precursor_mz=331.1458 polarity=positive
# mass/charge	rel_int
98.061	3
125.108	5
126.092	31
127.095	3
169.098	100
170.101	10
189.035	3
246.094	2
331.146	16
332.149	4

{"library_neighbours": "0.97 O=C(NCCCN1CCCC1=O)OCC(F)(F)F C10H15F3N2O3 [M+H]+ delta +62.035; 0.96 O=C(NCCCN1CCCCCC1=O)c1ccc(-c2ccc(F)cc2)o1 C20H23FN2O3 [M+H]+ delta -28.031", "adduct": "[M+H]+", "candidate_formulas": "C11H19FN8OS (-0.4 ppm), C18H19FN2O3 (+1.7 ppm), C8H17F3N8O3 (+2.9 ppm); 57 CHNOPSFCl formulas within 10 ppm", "formula": "C18H19FN2O3", "fragments": "189.035 C11H6FO2+, 126.092 C7H12NO+, 125.108 C7H13N2+, 98.061 C5H8NO+", "groups": "amide, lactam, benzene ring, furan, aryl fluoride", "smiles": "O=C(NCCCN1CCCC1=O)c1ccc(-c2ccc(F)cc2)o1", "instrument": "Bruker timsTOF Pro 2", "collision_energy": "20 eV", "ccs": "182.3"}
